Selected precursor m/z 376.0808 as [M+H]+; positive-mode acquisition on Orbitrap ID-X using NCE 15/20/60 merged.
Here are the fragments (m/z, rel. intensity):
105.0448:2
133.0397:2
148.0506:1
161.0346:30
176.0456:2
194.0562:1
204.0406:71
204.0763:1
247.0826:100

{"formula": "C16H14ClN5O4", "smiles": "Cn1c(=O)[nH]c(=O)c2cc(C(=O)NCCOc3ncccc3Cl)cnc21"}
